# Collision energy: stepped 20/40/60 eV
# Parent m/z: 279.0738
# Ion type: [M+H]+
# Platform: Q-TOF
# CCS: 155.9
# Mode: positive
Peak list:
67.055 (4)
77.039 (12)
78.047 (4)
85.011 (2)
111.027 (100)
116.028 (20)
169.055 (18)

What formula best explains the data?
C12H14N4S2
SMILES:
Cc1nnc(SCCC#N)n1CCc1cccs1
